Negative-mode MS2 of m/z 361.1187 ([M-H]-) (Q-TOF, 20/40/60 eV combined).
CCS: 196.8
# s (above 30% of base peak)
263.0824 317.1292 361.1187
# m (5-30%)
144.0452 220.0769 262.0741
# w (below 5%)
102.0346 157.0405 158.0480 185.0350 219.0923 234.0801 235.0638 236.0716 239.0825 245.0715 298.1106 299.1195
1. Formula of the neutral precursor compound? C21H18N2O4
2. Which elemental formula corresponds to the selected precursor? C21H17N2O4-
3. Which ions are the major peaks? 317.1292 C20H17N2O2-, 263.0824 C16H11N2O2-, 262.0741 C16H10N2O2-, 220.0769 C15H10NO-, 144.0452 C9H6NO-
4. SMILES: O=C(O)C1CCN(C(=O)c2ccccc2-c2ncc(-c3ccccc3)o2)C1
